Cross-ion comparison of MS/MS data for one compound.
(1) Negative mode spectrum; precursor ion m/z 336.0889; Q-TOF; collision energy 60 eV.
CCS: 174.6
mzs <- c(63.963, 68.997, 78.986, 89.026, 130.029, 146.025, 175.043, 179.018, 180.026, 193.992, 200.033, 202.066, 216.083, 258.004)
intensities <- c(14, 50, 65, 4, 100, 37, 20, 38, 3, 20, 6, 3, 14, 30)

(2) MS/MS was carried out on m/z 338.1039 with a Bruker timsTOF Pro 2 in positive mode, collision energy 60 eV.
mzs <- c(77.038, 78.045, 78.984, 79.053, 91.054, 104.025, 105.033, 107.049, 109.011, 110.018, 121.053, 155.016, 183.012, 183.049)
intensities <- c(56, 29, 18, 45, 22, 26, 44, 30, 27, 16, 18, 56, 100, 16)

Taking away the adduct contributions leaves 337.0962 from 336.0889 as [M-H]-; 337.0966 from 338.1039 as [M+H]+.
Deduce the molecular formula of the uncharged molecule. C14H18F3NO3S. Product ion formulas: from the [M-H]- precursor, 258.004 C10H6F2NO3S-, 216.083 C13H11FNO-, 78.986 CH3O2S-, 68.997 CF3-, 63.963 O2S-. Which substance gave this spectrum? 3-methanesulfonyl-N-(1,1,1-trifluoro-3,3-dimethylbutan-2-yl)benzamide. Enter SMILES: C(=O)(NC(C(C)(C)C)C(F)(F)F)c1cccc(S(C)(=O)=O)c1.
